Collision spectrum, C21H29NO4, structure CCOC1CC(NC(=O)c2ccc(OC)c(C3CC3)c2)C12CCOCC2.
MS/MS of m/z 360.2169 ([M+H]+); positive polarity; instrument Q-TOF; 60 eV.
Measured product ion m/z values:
m/z,intensity,Annotation
175.0760,999,C11H11O2+
173.0607,72,C11H9O2+
147.0813,162,C10H11O+
146.0726,35,C10H10O+
145.0655,39,C10H9O+
132.0575,490,C9H8O+
131.0498,245,C9H7O+
128.0626,30,C10H8+
117.0704,150,C9H9+
115.0548,629,C9H7+
107.0502,50,C7H7O+
104.0626,329,C8H8+
103.0549,142,C8H7+
93.0704,23,C7H9+
91.0548,484,C7H7+
79.0543,35,C6H7+
78.0468,62,C6H6+
77.0393,79,C6H5+
